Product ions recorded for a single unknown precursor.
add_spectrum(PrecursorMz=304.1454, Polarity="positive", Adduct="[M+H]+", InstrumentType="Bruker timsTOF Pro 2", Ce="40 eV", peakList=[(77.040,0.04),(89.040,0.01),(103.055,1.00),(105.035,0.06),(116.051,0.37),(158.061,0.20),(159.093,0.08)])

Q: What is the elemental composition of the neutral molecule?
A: C19H17N3O
Q: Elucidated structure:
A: c1ccccc1-c1cnc(CN(C)Cc2ccc(C#N)cc2)o1
